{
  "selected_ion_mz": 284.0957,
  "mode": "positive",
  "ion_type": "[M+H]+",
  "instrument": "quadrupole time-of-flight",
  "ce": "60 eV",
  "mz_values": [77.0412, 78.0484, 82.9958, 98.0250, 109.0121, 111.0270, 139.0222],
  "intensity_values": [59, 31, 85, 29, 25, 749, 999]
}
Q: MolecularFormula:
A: C13H17NO4S
Q: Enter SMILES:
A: Cc1scc(C(=O)N2CCC(O)(C(=O)O)CC2)c1C
